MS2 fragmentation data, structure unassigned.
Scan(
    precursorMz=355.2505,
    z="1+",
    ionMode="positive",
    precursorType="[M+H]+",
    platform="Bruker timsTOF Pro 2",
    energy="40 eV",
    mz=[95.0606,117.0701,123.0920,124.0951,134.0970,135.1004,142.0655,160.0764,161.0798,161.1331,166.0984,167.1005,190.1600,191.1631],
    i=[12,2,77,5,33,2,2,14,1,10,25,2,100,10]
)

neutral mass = 354.2420
precursor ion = C21H31N4O+
fragments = 190.1600 C13H20N+; 134.0970 C9H12N+; 123.0920 C7H11N2+
formula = C21H30N4O
rdbe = 9
groups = urea; benzene ring; pyrazole
smiles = Cc1cc(CC(C)NC(=O)N2CCc3ccc(C(C)(C)C)cc3C2)n[nH]1
